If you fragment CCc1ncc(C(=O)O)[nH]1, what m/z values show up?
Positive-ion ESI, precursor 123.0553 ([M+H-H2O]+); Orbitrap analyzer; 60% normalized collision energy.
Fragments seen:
40.0180 ... 69
41.0259 ... 341
41.0384 ... 306
42.0337 ... 167
52.0179 ... 999 (C3H2N+)
53.0384 ... 74
54.0335 ... 157
55.0288 ... 104
68.0128 ... 180
68.0492 ... 353
80.0366 ... 97 (C4H4N2+)
80.0491 ... 341 (C5H6N+)
81.0444 ... 139 (C4H5N2+)
95.0599 ... 88 (C5H7N2+)
